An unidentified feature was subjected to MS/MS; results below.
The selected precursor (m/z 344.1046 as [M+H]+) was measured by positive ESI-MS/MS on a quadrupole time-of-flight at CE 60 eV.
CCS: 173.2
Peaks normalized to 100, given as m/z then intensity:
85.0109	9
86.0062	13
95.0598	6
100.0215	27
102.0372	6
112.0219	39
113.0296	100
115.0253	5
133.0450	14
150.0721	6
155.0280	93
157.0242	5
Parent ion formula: C15H17F3N3OS+
What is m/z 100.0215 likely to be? C4H6NS+
Which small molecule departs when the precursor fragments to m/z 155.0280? C9H10F3N
Which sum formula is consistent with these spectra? C15H16F3N3OS
Unsaturation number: 8
Translate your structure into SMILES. Cc1ncsc1CNC(=O)NCCc1ccccc1C(F)(F)F
